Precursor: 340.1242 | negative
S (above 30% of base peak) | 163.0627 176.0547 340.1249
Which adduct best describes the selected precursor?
[M-H]-
Exact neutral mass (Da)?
341.1310
Give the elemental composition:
C17H19N5OS
Neutral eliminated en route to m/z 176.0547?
C7H8N4O
Does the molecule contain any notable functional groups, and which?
amide; pyridine; thiophene
Structural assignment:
Cc1cc(C)c2c(C)c(C(=O)NCCNc3cnccn3)sc2n1
MS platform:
Bruker timsTOF Pro 2
Collision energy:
20 eV
CCS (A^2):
187.4
